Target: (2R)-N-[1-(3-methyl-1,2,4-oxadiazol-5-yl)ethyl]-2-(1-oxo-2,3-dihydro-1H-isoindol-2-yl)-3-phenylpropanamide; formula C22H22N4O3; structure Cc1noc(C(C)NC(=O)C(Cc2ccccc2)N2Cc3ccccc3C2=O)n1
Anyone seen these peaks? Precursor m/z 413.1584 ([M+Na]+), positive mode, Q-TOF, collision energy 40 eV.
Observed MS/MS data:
mass  intensity  annotation
79.0537  7  C6H7+
123.0870  5
150.0640  6  C5H9N3NaO+
150.0676  8  C7H8N3O+
158.0587  6
169.0465  9
169.0525  20
171.0962  8
200.0283  5
236.1063  100  C16H14NO+
236.1211  20
286.0808  12
286.0881  8
287.0862  6
329.1144  5
329.1310  20
413.1590  56  C22H22N4NaO3+
Collision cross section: 196.0
